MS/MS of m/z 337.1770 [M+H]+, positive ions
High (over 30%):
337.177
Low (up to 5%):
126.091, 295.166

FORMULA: C18H20N6O
SMILES: CC(=O)N1CCCN(c2cc(-c3ccccc3)nc3ncnn23)CC1
INSTRUMENT: Orbitrap ID-X
COLLISION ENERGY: NCE 20%
